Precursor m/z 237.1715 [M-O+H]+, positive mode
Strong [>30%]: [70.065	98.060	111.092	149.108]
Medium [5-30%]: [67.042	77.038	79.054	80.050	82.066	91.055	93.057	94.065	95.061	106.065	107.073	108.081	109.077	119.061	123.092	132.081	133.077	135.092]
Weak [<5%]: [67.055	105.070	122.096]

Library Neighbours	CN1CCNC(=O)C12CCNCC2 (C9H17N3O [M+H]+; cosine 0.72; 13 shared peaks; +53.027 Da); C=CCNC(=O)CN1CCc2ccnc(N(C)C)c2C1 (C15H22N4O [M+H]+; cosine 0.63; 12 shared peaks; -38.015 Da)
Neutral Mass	252.1586
Formula	C12H20N4O2
Fragments	108.081 C7H10N+, 98.060 C5H8NO+, 70.065 C4H8N+
Smiles	C1CCC(Cn2ccnn2)N1C(=O)CC(C)(C)O
Instrument	Bruker timsTOF Pro 2
Collision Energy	60 eV
Ccs	156.4
